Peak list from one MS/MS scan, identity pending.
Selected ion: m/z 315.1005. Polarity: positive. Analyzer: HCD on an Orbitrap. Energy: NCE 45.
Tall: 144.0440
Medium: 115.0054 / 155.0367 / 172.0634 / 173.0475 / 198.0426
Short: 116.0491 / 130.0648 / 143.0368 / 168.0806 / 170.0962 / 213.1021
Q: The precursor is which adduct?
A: [M+H]+
Q: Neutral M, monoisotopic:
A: 314.0934
Q: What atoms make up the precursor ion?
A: C16H16ClN4O+
Q: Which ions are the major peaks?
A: 213.1021 C13H13N2O+, 198.0426 C8H9ClN3O+, 172.0634 C7H11ClN3+, 155.0367 C7H8ClN2+, 144.0440 C9H6NO+, 115.0054 C4H4ClN2+
Q: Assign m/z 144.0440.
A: C9H6NO+
Q: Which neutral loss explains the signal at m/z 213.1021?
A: C3H3ClN2
Q: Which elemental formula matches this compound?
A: C16H15ClN4O
Q: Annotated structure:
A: O=C(c1cc2ccccc2[nH]1)N1CC(Cn2cc(Cl)cn2)C1
